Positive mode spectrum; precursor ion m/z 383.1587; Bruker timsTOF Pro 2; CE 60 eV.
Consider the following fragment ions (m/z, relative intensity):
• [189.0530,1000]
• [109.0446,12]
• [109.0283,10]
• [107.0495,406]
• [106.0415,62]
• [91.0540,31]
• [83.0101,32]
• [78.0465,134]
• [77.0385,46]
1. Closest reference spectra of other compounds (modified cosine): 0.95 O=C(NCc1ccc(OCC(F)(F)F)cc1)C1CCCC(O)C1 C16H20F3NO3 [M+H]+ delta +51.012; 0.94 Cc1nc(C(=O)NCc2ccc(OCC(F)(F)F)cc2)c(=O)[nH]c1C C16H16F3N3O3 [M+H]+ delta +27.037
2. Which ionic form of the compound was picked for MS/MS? [M+H]+
3. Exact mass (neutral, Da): 382.1504
4. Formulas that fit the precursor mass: C16H31ClN2O2S2 (-0.3 ppm), C17H26F3O4P (-1.7 ppm), C19H21F3N2O3 (+2.6 ppm), C17H18N8O3 (+3.2 ppm), C16H25ClF6O (+4.2 ppm); 108 CHNOPSFCl formulas within 10 ppm
5. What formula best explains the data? C19H21F3N2O3
6. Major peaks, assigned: 189.0530 C9H8F3O+, 107.0495 C7H7O+, 106.0415 C7H6O+, 91.0540 C7H7+, 83.0101 C2H2F3+, 78.0465 C6H6+, 77.0385 C6H5+
7. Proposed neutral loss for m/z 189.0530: C10H14N2O2
8. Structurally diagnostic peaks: 107.0495 = hydroxybenzyl, 91.0540 = benzyl/tropylium, 77.0385 = phenyl
9. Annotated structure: Cc1ccoc1C(=O)N1CCN(Cc2ccc(OCC(F)(F)F)cc2)CC1
